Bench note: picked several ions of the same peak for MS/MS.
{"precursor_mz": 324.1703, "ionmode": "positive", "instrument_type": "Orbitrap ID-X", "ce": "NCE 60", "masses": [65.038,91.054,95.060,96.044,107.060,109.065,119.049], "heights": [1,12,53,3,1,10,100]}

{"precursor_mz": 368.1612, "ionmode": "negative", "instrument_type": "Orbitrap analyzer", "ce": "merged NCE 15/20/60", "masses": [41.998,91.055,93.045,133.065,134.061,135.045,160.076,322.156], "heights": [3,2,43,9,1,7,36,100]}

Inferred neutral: 323.1630 from 324.1703 as [M+H]+, 323.1630 from 368.1612 as [M+HCOO]-
Question: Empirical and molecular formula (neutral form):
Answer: C19H21N3O2
Question: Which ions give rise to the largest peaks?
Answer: from the [M+H]+ precursor, 119.049 C8H7O+, 96.044 C5H6NO+, 95.060 C5H7N2+, 91.054 C7H7+
Question: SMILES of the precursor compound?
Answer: Cc1ccc(C(=O)N2CCCC(C(=O)Nc3ccncc3)C2)cc1
